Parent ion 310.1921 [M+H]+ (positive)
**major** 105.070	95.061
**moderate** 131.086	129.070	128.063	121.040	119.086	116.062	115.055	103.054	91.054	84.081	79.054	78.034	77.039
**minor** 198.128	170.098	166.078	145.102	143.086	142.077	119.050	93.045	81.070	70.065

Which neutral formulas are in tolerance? C19H23N3O (+2.3 ppm), C9H21F2N9O (+3.6 ppm), C11H27N5O3S (+4.4 ppm), C14H29FNO3P (-6.7 ppm); 16 CHNOPSFCl formulas within 10 ppm. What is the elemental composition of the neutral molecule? C19H23N3O. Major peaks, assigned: 131.086 C10H11+, 121.040 C6H5N2O+, 105.070 C8H9+, 95.061 C5H7N2+, 91.054 C7H7+. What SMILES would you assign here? Cc1cccc(C2CCCCCN2C(=O)Nc2ccncc2)c1. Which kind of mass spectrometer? Bruker timsTOF Pro 2. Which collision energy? 60 eV. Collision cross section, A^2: 179.7.
